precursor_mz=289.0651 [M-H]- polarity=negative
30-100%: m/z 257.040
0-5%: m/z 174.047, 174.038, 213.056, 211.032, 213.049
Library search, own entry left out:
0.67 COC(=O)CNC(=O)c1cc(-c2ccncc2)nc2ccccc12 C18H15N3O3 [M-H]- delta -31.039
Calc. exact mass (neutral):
290.0725
Candidate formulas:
C14H14N2O3S (-0.5 ppm), C17H10F4 (+1.8 ppm), C14H11F5O (-2.2 ppm), C14H11FN2O4 (+7.2 ppm), C10H14N2O8 (-9.1 ppm); 54 CHNOPSFCl formulas within 10 ppm
Identify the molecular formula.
C14H14N2O3S
Ion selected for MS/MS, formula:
C14H13N2O3S-
Major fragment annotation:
257.040 C13H9N2O2S-; 213.049 C12H9N2S-; 211.032 C12H7N2S-; 174.038 C10H8NS-
Which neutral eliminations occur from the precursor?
CH4O (methanol) to 257.040
In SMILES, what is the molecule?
c1(C)nc(-c2ccsc2)ccc1C(=O)NCC(=O)OC
MS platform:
Bruker timsTOF Pro 2
Which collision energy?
20 eV
CCS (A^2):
172.7
